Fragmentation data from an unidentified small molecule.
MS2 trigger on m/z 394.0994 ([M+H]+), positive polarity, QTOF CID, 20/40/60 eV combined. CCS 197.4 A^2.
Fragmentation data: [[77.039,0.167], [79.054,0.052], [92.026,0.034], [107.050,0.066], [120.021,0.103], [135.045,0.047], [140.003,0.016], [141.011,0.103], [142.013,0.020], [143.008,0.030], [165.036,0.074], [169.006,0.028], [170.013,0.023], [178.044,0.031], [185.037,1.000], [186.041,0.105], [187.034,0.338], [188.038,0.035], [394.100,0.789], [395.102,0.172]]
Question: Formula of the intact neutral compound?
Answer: C18H20ClN3O3S
Question: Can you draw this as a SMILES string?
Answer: COc1cc(CNc2cc(-c3cccs3)nn2CCO)cc(Cl)c1OC
